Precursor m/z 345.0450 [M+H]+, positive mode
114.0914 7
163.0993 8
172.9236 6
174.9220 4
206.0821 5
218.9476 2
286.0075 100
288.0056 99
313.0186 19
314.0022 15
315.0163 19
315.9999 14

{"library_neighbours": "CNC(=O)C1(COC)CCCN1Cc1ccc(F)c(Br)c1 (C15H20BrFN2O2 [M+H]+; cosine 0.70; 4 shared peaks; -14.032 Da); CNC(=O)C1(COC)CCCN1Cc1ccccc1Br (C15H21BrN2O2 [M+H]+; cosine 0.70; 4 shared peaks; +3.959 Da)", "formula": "C13H17BrN2O4", "rdbe": "6", "smiles": "CNC(=O)C1(COC)CCCN1C(=O)c1coc(Br)c1", "name": "1-(5-bromofuran-3-carbonyl)-2-(methoxymethyl)-N-methylpyrrolidine-2-carboxamide", "instrument": "Bruker timsTOF Pro 2", "collision_energy": "20 eV", "ccs": "166.4"}
